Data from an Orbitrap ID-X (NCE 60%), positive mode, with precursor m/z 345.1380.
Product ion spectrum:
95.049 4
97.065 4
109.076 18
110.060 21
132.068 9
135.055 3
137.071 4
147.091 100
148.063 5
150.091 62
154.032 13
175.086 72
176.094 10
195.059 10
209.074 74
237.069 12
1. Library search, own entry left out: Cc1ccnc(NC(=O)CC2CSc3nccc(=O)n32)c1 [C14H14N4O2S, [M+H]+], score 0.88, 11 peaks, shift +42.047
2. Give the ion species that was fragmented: [M+H]+
3. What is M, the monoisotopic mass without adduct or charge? 344.1307
4. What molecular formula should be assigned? C17H20N4O2S
5. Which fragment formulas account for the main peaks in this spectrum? 209.074 C10H13N2OS+; 175.086 C10H11N2O+; 154.032 C7H8NOS+; 147.091 C9H11N2+; 109.076 C6H9N2+
6. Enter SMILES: Cc1cccnc1NC(=O)CC1CSc2nc(C(C)C)cc(=O)n21
